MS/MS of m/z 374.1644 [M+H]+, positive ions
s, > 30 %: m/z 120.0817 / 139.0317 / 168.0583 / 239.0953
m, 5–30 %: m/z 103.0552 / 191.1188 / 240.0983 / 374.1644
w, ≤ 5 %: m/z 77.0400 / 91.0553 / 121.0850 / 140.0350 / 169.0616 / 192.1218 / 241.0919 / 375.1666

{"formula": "C20H24ClN3O2", "fragments": "239.0953 C12H16ClN2O+, 168.0583 C9H11ClN+, 139.0317 C8H8Cl+", "groups": "amide; tertiary amine; benzene ring; aryl chloride", "smiles": "Cc1ccc(NC(=O)CN(C)CC(=O)NCCc2ccc(Cl)cc2)cc1", "instrument": "Bruker timsTOF Pro 2", "collision_energy": "20/40/60 eV combined", "ccs": "190.7"}
